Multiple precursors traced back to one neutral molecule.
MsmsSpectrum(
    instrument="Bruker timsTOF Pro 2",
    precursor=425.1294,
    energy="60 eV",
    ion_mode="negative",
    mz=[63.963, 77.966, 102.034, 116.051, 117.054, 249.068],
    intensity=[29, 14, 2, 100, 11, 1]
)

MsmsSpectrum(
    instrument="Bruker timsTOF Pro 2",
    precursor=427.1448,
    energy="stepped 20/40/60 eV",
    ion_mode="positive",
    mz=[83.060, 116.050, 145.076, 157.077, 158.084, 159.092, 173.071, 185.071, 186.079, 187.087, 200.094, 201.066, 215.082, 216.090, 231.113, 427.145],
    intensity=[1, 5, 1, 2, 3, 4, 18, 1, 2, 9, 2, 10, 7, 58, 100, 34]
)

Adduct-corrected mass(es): 426.1367 from 425.1294 as [M-H]-, 426.1375 from 427.1448 as [M+H]+.
Formula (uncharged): C21H22N4O4S
Fragmentation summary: from the [M-H]- precursor, 116.051 C8H6N-, 77.966 NO2S-, 63.963 O2S-
Canonical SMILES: COc1cc(OC)cc(C(NS(=O)(=O)Cc2ccc(C#N)cc2)c2nccn2C)c1
